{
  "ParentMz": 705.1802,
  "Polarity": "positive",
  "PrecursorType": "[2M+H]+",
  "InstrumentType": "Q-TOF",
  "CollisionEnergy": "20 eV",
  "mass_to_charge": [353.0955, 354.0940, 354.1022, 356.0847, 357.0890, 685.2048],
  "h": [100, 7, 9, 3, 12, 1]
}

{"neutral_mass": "352.0858", "formula": "C16H18Cl2N4O"}
